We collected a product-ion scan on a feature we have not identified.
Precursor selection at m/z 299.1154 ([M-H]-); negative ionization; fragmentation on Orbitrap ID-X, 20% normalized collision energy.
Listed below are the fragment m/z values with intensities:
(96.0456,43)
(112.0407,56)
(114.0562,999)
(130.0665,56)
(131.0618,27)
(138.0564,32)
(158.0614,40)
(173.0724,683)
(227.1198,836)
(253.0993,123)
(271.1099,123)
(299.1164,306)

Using [M-H]-, the arithmetic 299.1154 + 1.0073 gives 300.1227 Da for M.
Candidates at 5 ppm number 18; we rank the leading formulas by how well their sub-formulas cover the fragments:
C15H16N4O3 +1.5 ppm, 100%
C7H18ClFN8O2 +0.5 ppm, 99%
C8H22ClN6O2P -1.2 ppm, 98%
C12H17FN4O4 -2.4 ppm, 64%
With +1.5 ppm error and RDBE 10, C15H16N4O3 fits the fragments better than the alternatives.
Top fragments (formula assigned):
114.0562 C5H8NO2-, loss of C10H7N3O
112.0407 C5H6NO2-, loss of C10H9N3O
96.0456 C5H6NO-, loss of C10H9N3O2
Possible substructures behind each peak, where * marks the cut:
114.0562 *N1CCC(C(=O)O)C1
112.0407 *N1CCC(C(=O)O)C1
Confirmed: Cc1cccc(-n2cc(C(=O)N3CCC(C(=O)O)C3)nn2)c1 (C15H16N4O3).
